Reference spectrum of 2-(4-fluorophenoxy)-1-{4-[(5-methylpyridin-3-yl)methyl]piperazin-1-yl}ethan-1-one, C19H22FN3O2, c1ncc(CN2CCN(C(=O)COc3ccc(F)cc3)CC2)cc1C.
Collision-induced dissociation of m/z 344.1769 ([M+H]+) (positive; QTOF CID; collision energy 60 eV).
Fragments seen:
Peak: 77.0390 / 94 C6H5+
Peak: 79.0546 / 52 C6H7+
Peak: 80.0503 / 7
Peak: 81.0704 / 8 C6H9+
Peak: 84.0692 / 6 C4H8N2+
Peak: 93.0580 / 31
Peak: 94.0664 / 8
Peak: 95.0298 / 7 C6H4F+
Peak: 106.0655 / 100 C7H8N+
Peak: 107.0730 / 66 C7H9N+
Peak: 108.0809 / 92 C7H10N+
